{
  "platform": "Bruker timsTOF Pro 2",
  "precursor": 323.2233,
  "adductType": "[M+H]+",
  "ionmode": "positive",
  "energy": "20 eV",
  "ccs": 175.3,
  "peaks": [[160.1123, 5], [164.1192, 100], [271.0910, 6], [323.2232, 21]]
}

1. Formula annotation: C20H26N4
2. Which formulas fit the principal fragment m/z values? 164.1192 C9H14N3+; 160.1123 C11H14N+
3. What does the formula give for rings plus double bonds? 10
4. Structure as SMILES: C1CCN(c2ncc(CNC3CCCCc4ccccc43)cn2)C1
